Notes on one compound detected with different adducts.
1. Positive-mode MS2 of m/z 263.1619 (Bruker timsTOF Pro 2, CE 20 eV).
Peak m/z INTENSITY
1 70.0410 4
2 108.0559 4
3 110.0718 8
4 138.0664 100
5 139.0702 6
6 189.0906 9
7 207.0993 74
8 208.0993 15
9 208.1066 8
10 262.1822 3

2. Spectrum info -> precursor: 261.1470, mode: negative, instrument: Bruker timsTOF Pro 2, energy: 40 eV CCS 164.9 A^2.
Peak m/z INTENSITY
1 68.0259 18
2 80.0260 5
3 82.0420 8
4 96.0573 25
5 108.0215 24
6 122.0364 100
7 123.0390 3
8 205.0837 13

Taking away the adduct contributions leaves 262.1546 from 263.1619 as [M+H]+, 262.1543 from 261.1470 as [M-H]-.
Question: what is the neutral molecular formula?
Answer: C12H18N6O
Question: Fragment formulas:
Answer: from the [M+H]+ precursor, 207.0993 C8H11N6O+, 189.0906 C8H9N6+, 138.0664 C6H8N3O+, 110.0718 C5H8N3+, 70.0410 C2H4N3+
Question: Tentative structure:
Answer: Cc1cc(NC(=O)Cn2cncn2)n(C(C)(C)C)n1
